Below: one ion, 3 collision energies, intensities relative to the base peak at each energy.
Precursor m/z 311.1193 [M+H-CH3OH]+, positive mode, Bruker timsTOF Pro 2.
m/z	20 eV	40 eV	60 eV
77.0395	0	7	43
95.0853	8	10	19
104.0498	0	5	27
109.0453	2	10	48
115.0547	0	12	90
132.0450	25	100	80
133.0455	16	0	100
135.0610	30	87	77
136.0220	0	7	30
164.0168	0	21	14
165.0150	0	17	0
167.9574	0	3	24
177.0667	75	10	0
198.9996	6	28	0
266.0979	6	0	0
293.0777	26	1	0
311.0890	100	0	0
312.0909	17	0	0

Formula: C19H19FN2O3
Smiles: COCc1cccc(NC(=O)C(=O)NC2CCc3ccc(F)cc32)c1
